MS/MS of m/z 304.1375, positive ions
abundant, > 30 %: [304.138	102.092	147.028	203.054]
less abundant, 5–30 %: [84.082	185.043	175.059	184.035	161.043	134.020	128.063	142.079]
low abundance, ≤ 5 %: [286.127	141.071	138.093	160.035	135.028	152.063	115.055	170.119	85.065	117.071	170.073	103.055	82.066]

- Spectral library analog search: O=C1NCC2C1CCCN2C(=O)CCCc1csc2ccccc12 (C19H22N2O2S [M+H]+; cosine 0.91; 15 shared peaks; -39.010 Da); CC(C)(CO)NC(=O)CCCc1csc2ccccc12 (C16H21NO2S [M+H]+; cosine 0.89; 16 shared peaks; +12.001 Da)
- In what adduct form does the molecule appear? [M+H]+
- Formula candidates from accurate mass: C17H21NO2S (+3.0 ppm), C9H17N7O5 (+3.7 ppm), C14H25NO2S2 (-8.1 ppm), C10H18FN7OS (+8.1 ppm); 32 CHNOPSFCl formulas within 10 ppm
- Suggest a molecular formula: C17H21NO2S
- Precursor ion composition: C17H22NO2S+
- Suggested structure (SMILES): O=C(CCCc1csc2ccccc12)N1CCCC1CO
- Name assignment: 4-(1-benzothiophen-3-yl)-1-[(2R)-2-(hydroxymethyl)pyrrolidin-1-yl]butan-1-one
- MS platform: Bruker timsTOF Pro 2
- Which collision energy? 20/40/60 eV combined
- CCS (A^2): 160.3
